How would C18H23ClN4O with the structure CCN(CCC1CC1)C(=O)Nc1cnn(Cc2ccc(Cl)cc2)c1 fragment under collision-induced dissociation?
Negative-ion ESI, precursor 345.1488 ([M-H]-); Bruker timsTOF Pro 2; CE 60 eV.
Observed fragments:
<x>108.0204 108.0564 92.0263 81.0330 176.1191 148.0866 162.1031 107.0120 148.0902 122.0733</x>
<rel>100 22 15 14 10 10 9 5 4 4</rel>
<ion>"C4H2N3O-" "C5H6N3-" "C4H2N3-" "C5H5O-" "" "" "" "" "" ""</ion>
Collision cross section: 195.0
